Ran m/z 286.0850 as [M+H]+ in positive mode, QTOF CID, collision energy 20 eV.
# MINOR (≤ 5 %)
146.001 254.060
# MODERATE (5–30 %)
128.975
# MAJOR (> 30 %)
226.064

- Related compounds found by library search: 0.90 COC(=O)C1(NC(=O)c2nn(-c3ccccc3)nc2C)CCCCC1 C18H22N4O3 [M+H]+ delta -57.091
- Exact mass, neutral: 285.0768
- Formula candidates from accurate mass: C13H16ClNO4 (+3.3 ppm), C8H17Cl2N5O2 (+6.3 ppm), C12H11N7S (-6.8 ppm); 37 CHNOPSFCl formulas within 10 ppm
- Give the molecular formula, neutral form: C13H16ClNO4
- Structural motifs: ester, amide, methoxy, furan, aryl chloride
- Resolved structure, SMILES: COC(=O)C1(NC(=O)c2ccc(Cl)o2)CCCCC1
